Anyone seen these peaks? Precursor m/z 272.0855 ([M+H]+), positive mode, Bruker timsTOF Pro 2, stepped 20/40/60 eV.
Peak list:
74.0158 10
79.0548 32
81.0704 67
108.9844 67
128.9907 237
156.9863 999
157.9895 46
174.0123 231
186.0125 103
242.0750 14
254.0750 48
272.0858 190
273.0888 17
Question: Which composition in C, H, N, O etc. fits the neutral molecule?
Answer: C13H15ClFNO2
Question: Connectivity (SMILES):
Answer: O=C(NCCC1CCCO1)c1ccc(Cl)cc1F
Question: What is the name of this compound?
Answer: 4-chloro-2-fluoro-N-[2-(oxolan-2-yl)ethyl]benzamide
